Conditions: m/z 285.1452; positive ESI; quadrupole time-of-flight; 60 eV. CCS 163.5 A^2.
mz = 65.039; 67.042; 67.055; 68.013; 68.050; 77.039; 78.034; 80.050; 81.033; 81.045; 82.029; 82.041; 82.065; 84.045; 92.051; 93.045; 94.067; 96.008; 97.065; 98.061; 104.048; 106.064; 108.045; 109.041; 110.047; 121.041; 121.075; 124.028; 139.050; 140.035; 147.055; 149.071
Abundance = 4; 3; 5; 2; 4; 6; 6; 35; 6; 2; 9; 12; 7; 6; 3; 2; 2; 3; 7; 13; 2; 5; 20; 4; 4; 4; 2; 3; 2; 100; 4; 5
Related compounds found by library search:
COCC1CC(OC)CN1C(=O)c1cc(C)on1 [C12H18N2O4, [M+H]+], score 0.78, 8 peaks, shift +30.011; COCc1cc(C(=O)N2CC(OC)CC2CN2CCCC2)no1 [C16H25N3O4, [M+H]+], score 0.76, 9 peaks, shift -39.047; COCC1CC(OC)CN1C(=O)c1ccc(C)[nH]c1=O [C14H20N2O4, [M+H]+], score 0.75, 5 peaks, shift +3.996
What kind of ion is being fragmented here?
[M+H]+
Candidate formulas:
C13H20N2O5 (+2.5 ppm), C16H19F3O (-3.1 ppm), C14H21FN2OS (+7.3 ppm), C12H21N4O2P (-8.1 ppm); 23 CHNOPSFCl formulas within 10 ppm
Which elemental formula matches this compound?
C13H20N2O5
Fragment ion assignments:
140.035 C6H6NO3+, 108.045 C6H6NO+, 80.050 C5H6N+
What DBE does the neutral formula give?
5
Any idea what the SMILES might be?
COCc1cc(C(=O)N2CC(OC)CC2COC)no1
State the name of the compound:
3-[(2S,4S)-4-methoxy-2-(methoxymethyl)pyrrolidine-1-carbonyl]-5-(methoxymethyl)-1,2-oxazole
